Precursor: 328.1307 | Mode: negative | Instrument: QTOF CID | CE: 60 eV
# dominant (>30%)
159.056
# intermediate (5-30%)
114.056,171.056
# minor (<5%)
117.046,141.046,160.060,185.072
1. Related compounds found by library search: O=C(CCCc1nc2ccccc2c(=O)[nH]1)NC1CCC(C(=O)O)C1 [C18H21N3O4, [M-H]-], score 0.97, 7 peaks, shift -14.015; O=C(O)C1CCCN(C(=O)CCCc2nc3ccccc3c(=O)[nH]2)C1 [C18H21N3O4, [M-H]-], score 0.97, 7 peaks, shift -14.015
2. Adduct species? [M-H]-
3. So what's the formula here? C17H19N3O4
4. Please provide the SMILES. O=C(O)C1CCCN1C(=O)CCCc1nc2ccccc2c(=O)[nH]1
